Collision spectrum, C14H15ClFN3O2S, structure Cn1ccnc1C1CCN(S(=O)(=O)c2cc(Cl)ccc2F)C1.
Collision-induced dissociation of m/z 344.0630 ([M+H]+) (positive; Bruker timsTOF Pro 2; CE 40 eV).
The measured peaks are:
W [below 5%]: m/z 122.0852	135.0922 [C8H11N2+]	95.0619	192.9526 [C6H3ClFO2S+]
M [5-30%]: m/z 107.0609 [C6H7N2+]	83.0608 [C4H7N2+]	123.0796	123.0927	96.0682 [C5H8N2+]	150.1027 [C8H12N3+]
S [above 30% of base peak]: m/z 109.0767	344.0632 [C14H16ClFN3O2S+]	108.0687 [C6H8N2+]
